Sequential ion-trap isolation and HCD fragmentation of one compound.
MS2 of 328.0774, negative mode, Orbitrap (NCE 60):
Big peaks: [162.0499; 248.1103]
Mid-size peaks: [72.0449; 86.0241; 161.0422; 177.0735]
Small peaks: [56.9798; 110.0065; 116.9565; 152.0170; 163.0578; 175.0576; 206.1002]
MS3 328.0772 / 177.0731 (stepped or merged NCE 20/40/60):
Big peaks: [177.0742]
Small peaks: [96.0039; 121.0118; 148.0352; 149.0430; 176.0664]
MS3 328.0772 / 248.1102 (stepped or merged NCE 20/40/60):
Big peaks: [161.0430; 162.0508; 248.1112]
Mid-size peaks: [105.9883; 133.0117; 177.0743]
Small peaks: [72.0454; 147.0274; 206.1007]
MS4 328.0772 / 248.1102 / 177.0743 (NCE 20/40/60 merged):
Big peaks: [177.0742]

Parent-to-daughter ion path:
C15H19ClNO3S-, minus C4H6ClNO3 gives C11H13S-
C15H19ClNO3S-, minus CHClO2 gives C14H18NOS-, minus C3H5NO gives C11H13S-
{"adduct": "[M-H]-", "formula": "C15H20ClNO3S", "name": "(acetyl{[1-(5-chloro-2-thienyl)cyclohexyl]methyl}amino)acetic acid", "smiles": "c1cc(Cl)sc1C1(CN(CC(=O)O)C(C)=O)CCCCC1"}
